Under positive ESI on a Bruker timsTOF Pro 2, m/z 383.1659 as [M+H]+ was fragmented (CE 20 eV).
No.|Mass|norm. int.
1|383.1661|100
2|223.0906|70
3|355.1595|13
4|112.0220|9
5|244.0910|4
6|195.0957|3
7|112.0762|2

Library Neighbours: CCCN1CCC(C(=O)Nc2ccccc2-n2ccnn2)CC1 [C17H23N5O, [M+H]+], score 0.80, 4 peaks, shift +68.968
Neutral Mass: 382.1576
Formula: C19H22N6OS
Name: 1-[(2-methyl-1,3-thiazol-4-yl)methyl]-N-[3-(1H-1,2,3-triazol-1-yl)phenyl]piperidine-4-carboxamide
Smiles: Cc1nc(CN2CCC(C(=O)Nc3cccc(-n4ccnn4)c3)CC2)cs1
